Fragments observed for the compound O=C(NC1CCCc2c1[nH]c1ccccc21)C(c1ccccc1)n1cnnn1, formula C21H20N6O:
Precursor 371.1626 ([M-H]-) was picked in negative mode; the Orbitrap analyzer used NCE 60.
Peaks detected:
41.998:999[CNO-] 102.035:158[C7H4N-] 131.061:115 147.056:49 166.066:24[C12H8N-] 168.081:279[C12H10N-] 174.067:183 185.108:73[C12H13N2-]
